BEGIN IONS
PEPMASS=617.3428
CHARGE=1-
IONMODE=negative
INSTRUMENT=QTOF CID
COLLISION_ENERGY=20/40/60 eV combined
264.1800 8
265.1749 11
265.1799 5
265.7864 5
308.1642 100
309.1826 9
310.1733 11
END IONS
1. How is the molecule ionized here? [2M-H]-
2. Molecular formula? C17H24FNO3
